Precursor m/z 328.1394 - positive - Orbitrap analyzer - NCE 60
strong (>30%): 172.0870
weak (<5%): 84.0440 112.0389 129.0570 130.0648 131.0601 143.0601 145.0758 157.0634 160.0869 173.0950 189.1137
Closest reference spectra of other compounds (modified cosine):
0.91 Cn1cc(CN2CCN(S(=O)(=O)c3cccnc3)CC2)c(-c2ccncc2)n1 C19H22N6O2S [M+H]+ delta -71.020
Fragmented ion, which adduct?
[M+H]+
Suggest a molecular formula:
C16H17N5O3
Fragmentation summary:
172.0870 C10H10N3+; 160.0869 C9H10N3+; 143.0601 C9H7N2+
double_bond_equivalents:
11
Structure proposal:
Cn1nc(-c2cccnc2)cc1CNC(=O)CN1C(=O)CCC1=O
